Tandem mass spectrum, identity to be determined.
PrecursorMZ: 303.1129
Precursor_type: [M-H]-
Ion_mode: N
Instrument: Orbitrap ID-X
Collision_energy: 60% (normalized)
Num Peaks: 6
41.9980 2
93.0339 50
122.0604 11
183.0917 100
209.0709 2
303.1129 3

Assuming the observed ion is [M-H]-, M is 303.1129 + 1.0073 = 304.1202 Da.
21 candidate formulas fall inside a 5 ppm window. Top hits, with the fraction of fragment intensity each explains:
C12H13FN8O +1.8 ppm, 100%
C9H14F2N8O2 -2.0 ppm, 100%
C19H16N2O2 -3.3 ppm, 100%
C10H18FN6O2P -3.7 ppm, 100%
C11H18ClFN6O -4.2 ppm, 100%
Candidate C19H16N2O2 preferred (-3.3 ppm, RDBE 13); candidates such as C12H13FN8O achieve the same coverage only with more heteroatom kinds.
Sub-formulas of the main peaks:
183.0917 C12H11N2-, loss of C7H4O2
122.0604 C7H8NO-, loss of C12H7NO
93.0339 C6H5O-, loss of C13H10N2O
Structural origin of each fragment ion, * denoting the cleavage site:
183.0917 *Nc1ccc(Cc2ccncc2)cc1
93.0339 *c1ccccc1O
So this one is 2-hydroxy-N-[4-(pyridin-4-ylmethyl)phenyl]benzamide, C19H16N2O2, with SMILES O=C(Nc1ccc(Cc2ccncc2)cc1)c1ccccc1O.
